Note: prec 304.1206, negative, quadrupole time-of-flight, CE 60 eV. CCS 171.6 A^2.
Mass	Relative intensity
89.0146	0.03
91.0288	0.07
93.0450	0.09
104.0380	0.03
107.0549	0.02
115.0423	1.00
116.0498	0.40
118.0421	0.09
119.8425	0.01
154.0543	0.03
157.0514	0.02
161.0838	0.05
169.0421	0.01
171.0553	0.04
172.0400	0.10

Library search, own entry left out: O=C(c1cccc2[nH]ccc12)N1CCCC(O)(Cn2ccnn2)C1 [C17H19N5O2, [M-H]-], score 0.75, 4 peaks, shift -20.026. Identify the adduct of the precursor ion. [M-H]-. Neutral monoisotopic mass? 305.1277. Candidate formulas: C17H15N5O (+0.7 ppm), C11H22F3NO3S (+2.1 ppm), C13H23NO5S (-6.0 ppm); 29 CHNOPSFCl formulas within 10 ppm. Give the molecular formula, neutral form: C17H15N5O. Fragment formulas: 172.0400 C8H4N4O-, 116.0498 C8H6N-, 115.0423 C8H5N-. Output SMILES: CN(Cc1nnc2ccccn12)C(=O)c1cc2ccccc2[nH]1.
